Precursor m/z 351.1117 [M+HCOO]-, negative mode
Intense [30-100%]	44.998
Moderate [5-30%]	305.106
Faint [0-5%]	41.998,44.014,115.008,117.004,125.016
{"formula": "C16H19ClN2O2", "fragments": "305.106 C16H18ClN2O2-", "smiles": "Cn1cccc1C(O)CCNC(=O)Cc1ccccc1Cl", "instrument": "Orbitrap ID-X", "collision_energy": "NCE 20"}
